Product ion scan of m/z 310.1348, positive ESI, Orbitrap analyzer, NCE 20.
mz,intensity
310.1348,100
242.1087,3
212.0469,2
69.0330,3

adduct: [M+H]+
candidate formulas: C18H16FN3O (-0.7 ppm), C10H20FN5O3S (+1.4 ppm), C9H19N5O7 (-3.0 ppm), C7H18F3N5O5 (+4.9 ppm); 17 CHNOPSFCl formulas within 5 ppm
formula: C18H16FN3O
class: Organoheterocyclic compounds > Azoles > Imidazoles
smiles: Cc1ccn2c(NC(=O)C3CC3)c(-c3ccc(F)cc3)nc2c1
